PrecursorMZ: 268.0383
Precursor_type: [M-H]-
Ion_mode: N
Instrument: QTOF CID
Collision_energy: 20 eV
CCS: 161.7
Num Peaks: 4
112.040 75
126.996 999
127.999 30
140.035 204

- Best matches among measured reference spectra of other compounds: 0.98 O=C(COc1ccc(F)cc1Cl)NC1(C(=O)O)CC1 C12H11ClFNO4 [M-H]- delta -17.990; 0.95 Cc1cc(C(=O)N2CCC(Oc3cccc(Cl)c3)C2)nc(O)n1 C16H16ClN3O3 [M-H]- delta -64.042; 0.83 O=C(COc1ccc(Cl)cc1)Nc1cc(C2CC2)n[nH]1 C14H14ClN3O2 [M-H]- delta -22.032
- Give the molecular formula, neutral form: C12H12ClNO4
- Which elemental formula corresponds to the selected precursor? C12H11ClNO4-
- Major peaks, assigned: 140.035 C6H6NO3-; 126.996 C6H4ClO-; 112.040 C5H6NO2-
- How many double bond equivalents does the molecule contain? 7
- Structure, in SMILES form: c1ccc(Cl)c(OCC(=O)NC2(C(=O)O)CC2)c1
